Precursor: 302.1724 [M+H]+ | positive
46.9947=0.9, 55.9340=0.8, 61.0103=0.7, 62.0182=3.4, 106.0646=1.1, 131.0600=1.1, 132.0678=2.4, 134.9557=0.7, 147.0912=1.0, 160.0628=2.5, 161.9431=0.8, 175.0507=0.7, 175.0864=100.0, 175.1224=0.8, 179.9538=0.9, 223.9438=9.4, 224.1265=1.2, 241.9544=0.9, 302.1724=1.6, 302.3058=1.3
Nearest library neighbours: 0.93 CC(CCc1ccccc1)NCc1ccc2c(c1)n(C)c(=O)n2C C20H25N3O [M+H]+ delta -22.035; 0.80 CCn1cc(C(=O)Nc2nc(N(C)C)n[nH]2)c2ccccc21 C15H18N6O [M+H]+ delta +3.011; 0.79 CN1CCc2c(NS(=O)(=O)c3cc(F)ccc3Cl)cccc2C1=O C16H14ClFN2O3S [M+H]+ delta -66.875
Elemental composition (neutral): C14H19N7O
From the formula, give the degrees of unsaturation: 9
What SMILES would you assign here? CCCn1nnnc1NCc1ccc2c(c1)n(C)c(=O)n2C
Best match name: 1,3-dimethyl-5-{[(1-propyl-1H-tetrazol-5-yl)amino]methyl}-1,3-dihydro-2H-benzimidazol-2-one
MS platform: Orbitrap ID-X
CE: NCE 15/20/60 merged
